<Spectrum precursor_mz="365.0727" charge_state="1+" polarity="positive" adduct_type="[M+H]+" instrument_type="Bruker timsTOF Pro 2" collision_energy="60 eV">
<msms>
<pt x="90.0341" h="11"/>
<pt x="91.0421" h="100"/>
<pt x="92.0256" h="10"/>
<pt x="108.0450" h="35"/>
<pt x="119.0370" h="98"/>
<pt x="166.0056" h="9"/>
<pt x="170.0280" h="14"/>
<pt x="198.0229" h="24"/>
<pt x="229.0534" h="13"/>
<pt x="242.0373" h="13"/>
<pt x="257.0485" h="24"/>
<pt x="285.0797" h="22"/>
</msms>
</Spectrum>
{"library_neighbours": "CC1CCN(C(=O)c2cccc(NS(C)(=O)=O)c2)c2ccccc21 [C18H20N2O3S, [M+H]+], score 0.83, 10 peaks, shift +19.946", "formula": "C17H17ClN2O3S", "groups": "amide, aniline nitrogen, sulfonamide, benzene ring, aryl chloride", "smiles": "CS(=O)(=O)Nc1cccc(C(=O)N2CCCc3cc(Cl)ccc32)c1"}
